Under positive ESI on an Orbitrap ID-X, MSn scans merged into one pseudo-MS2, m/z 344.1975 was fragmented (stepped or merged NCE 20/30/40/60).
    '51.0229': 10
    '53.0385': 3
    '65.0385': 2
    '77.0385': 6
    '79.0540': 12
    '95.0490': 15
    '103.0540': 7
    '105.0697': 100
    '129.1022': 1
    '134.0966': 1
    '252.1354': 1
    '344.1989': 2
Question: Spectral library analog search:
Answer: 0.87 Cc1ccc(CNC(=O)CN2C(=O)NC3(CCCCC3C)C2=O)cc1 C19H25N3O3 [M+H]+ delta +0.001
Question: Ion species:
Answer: [M+H]+
Question: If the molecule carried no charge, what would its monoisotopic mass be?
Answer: 343.1896
Question: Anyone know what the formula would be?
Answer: C19H25N3O3
Question: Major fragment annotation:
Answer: 105.0697 C8H9+; 103.0540 C8H7+; 95.0490 C6H7O+; 79.0540 C6H7+; 77.0385 C6H5+; 51.0229 C4H3+
Question: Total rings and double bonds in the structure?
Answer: 9
Question: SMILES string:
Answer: Cc1ccc(CN2CC(C(=O)N3CCNC(=O)C3(C)C)CC2=O)cc1
Question: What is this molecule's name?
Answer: 3,3-dimethyl-4-{1-[(4-methylphenyl)methyl]-5-oxopyrrolidine-3-carbonyl}piperazin-2-one
